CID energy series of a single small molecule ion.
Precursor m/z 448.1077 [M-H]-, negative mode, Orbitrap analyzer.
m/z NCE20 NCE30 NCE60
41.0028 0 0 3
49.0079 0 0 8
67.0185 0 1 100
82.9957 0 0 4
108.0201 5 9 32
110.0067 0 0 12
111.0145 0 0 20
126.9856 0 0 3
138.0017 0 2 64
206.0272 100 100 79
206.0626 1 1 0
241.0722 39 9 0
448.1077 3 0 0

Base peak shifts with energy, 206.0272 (C10H8NO2S-) first, then 67.0185 (C4H3O-) at the top of the ramp.
Annotate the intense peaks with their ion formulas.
241.0722 C12H9N4O2-, 206.0272 C10H8NO2S-, 138.0017 C6H4NOS-, 111.0145 C5H5NS-, 110.0067 C5H4NS-, 108.0201 C4H2N3O-, 67.0185 C4H3O-
Which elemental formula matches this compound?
C22H19N5O4S
Top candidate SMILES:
c1ccccc1C(NC(=O)c1sc(NC(=O)c2ccco2)cc1C)C(=O)Nc1cn[nH]c1
